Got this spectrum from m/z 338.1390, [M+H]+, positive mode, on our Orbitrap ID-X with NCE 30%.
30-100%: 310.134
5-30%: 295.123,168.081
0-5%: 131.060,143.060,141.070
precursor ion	C21H16N5+
formula	C21H15N5
rdbe	17
groups	benzene ring; indole
smiles	c1ccc(-c2ccc(-n3nnnc3-c3c[nH]c4ccccc34)cc2)cc1
